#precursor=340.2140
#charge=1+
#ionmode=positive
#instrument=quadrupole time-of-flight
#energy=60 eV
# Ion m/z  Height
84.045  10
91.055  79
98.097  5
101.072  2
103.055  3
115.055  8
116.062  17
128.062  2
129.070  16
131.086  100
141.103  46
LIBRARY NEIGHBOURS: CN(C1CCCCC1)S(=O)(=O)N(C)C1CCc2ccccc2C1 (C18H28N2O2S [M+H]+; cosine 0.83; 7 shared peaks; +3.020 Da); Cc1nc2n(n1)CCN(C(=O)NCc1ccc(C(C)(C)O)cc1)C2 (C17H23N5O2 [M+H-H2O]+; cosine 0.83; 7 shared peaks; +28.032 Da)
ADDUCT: [M+H]+
CANDIDATE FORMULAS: C11H27ClFN9 (+1.5 ppm), C19H25N5O (+2.4 ppm), C15H33NO5S (-3.6 ppm), C14H31FN3O3P (-5.8 ppm), C16H29N5OS (-7.5 ppm); 21 CHNOPSFCl formulas within 10 ppm
FORMULA: C19H25N5O
FRAGMENTS: 141.103 C7H13N2O+, 131.086 C10H11+, 129.070 C10H9+, 116.062 C9H8+, 91.055 C7H7+
SMILES: CC(Cn1cncn1)NC(=O)N(C1CC1)C1CCCc2ccccc21
